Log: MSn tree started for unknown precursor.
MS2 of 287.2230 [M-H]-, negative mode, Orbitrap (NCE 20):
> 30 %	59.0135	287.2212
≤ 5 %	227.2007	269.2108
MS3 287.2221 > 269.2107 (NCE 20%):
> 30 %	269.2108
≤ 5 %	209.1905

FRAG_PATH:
C16H31O4- -(H2O)-> C16H29O3-
Q: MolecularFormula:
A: C16H32O4
Q: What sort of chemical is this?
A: Fatty acids and conjugates
Q: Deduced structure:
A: CC(O)CCCCCCCCCCCC(O)CC(=O)O
Q: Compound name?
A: 3,15-dihydroxyhexadecanoic acid
